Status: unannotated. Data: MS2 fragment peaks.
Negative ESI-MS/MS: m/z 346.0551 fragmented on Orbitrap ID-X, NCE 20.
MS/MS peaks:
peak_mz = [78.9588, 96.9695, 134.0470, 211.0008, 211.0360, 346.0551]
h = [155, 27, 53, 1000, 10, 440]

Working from [M-H]-: M = 346.0551 + 1.0073 = 347.0624 Da.
5 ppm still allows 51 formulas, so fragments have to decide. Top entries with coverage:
C12H15ClFN5O2S +1.4 ppm, 98%
C8H16F2N5O4PS -1.4 ppm, 100%
C11H15FN5O3PS +1.9 ppm, 98%
C10H14N5O7P -2.0 ppm, 100%
C11H14ClN5O6 -2.5 ppm, 100%
Both C10H14N5O7P and C11H14ClN5O6 annotate the same product ions, yet the formula is C10H14N5O7P (-2.0 ppm, RDBE 7).
Going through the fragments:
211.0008 C5H8O7P-, loss of C5H5N5
134.0470 C5H4N5-, loss of C5H9O7P; deprotonated adenine
78.9588 O3P-, loss of C10H13N5O4; metaphosphate
These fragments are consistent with 3'-Adenylic acid, C10H14N5O7P (Nc1ncnc2c1ncn2C1OC(CO)C(OP(=O)(O)O)C1O).
Into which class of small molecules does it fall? Nucleosides, nucleotides, and analogues / Ribonucleoside 3'-phosphates
Known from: Homo sapiens, Escherichia coli
